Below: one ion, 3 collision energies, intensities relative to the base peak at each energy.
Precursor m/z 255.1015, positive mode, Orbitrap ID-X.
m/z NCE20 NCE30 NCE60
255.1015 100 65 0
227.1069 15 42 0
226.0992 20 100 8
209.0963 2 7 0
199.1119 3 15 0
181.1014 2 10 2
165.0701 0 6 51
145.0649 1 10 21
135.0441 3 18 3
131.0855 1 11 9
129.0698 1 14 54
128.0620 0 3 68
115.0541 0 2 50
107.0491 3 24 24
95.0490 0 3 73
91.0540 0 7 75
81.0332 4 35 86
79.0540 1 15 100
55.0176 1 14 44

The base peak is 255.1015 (C16H15O3+) when the collision energy is low and 79.0540 (C6H7+) when it is high.
adduct: [M+H]+
fragments: 227.1069 C15H15O2+, 226.0992 C15H14O2+, 199.1119 C14H15O+, 181.1014 C14H13+, 145.0649 C10H9O+, 135.0441 C8H7O2+, 131.0855 C10H11+, 129.0698 C10H9+
formula: C16H14O3
smiles: O=C1C(=Cc2ccco2)CCCC1=Cc1ccco1
